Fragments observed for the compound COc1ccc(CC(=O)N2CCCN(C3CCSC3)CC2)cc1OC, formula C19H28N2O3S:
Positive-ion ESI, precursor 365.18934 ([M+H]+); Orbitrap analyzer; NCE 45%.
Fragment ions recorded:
[58.06485, 12] C3H8N+
[87.02596, 100] C4H7S+
[101.10705, 34] C5H13N2+
[130.06839, 10] C6H12NS+
[151.07527, 50] C9H11O2+
[187.12646, 29] C9H19N2S+
[236.12869, 19] C13H18NO3+
[268.09766, 6]
